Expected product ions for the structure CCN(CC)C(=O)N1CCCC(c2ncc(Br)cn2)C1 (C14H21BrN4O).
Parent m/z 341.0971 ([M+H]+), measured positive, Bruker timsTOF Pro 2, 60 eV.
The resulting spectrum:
peakList <- data.frame(mz = c(72.0457, 118.0540, 118.0654, 131.0617, 143.0608, 144.0687, 145.0773, 146.0843, 184.9713, 195.9639, 196.9717, 198.9873, 208.9716, 209.9793, 222.9875, 225.0025),
  intensity = c(8.3, 45.8, 6.7, 20.7, 6.5, 11.0, 14.5, 11.4, 27.1, 64.7, 82.6, 6.7, 100.0, 90.5, 40.5, 30.6),
  label = c("C3H6NO+", "C7H6N2+", "C8H8N+", "C8H7N2+", "C9H7N2+", "C9H8N2+", "C9H9N2+", "C9H10N2+", "C6H6BrN2+", "C7H5BrN2+", "C7H6BrN2+", "C7H8BrN2+", "C8H6BrN2+", "C8H7BrN2+", "C9H8BrN2+", "C9H10BrN2+"))
Collision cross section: 168.4
